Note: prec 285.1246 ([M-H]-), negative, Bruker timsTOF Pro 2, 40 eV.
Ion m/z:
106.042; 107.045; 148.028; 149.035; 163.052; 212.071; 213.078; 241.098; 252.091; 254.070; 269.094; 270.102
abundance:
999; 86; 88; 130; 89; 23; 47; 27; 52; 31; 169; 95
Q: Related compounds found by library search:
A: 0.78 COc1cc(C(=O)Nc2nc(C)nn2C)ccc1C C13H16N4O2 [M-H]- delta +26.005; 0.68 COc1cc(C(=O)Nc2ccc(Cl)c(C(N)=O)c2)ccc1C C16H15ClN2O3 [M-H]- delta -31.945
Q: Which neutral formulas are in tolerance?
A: C16H18N2O3 (+0.5 ppm), C14H23O4P (-5.3 ppm), C7H23N6O2PS (-7.7 ppm), C8H23ClN6OS (-8.3 ppm); 32 CHNOPSFCl formulas within 10 ppm
Q: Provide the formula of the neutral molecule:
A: C16H18N2O3
Q: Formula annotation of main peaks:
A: 270.102 C15H14N2O3-, 269.094 C15H13N2O3-, 163.052 C8H7N2O2-, 149.035 C7H5N2O2-, 106.042 C7H6O-
Q: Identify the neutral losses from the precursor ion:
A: CH3 (a methyl radical) to 270.102
Q: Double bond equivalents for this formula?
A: 9
Q: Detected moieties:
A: amide; methoxy; benzene ring; pyridine
Q: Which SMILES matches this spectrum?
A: COc1cc(C(=O)Nc2cn(C)c(=O)cc2C)ccc1C
